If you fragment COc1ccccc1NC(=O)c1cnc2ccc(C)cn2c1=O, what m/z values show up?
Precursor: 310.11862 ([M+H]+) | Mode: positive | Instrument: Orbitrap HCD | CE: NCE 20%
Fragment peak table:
mz,intensity
310.11859,100
205.06087,27
187.05032,19
241.08830,16
192.06549,9
145.07579,6
232.08252,5
91.05407,3
